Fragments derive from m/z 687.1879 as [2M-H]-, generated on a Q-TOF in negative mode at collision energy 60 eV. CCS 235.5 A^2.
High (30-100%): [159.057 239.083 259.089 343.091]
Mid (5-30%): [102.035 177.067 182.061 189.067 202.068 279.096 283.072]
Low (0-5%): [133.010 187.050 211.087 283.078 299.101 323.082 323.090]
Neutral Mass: 344.0984
Formula: C15H15F3N2O4
Name: (3S,4S)-1-[3-(methylcarbamoyl)benzoyl]-4-(trifluoromethyl)pyrrolidine-3-carboxylic acid
Smiles: CNC(=O)c1cccc(C(=O)N2CC(C(=O)O)C(C(F)(F)F)C2)c1
